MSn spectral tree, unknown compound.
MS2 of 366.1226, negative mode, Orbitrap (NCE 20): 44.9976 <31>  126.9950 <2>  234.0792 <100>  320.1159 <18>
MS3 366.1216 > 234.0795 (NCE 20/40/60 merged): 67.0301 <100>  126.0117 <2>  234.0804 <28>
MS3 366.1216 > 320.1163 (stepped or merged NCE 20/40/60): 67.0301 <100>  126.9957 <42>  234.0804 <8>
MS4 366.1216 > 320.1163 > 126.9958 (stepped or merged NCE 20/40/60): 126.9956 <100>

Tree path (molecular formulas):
C17H21ClN3O4- -(CH2O2)-> C16H19ClN3O2- -(C10H15N3O)-> C6H4ClO-
1. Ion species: [M+HCOO]-
2. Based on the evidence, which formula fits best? C16H20ClN3O2
3. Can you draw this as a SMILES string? CC(C)(Oc1ccc(Cl)cc1)C(=O)NCCCn1ccnc1
4. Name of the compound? 2-(4-chlorophenoxy)-N-[3-(1H-imidazol-1-yl)propyl]-2-methylpropanamide
